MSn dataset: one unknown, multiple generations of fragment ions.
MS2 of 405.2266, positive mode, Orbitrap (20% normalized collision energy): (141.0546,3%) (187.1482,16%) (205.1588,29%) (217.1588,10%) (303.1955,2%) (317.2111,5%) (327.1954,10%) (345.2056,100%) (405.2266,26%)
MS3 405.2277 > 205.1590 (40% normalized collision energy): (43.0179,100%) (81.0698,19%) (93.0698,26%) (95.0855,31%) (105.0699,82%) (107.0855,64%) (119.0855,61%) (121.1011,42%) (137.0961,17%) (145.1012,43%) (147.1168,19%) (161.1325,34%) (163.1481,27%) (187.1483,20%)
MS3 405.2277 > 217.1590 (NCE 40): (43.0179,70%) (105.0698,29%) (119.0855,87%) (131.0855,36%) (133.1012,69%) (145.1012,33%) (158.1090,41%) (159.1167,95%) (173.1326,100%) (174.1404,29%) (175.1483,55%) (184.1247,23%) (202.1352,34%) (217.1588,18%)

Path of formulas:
C23H33O6+ -(C9H12O5)-> C14H21O+
C23H33O6+ -(C8H12O5)-> C15H21O+
1. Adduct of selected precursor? [M+H]+
2. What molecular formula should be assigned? C23H32O6
3. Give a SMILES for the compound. C1(C)(C)C(OC(C)=O)CC(=O)C2(C)C3CC4=C(OC(C)CC4=O)OC3(C)CCC12
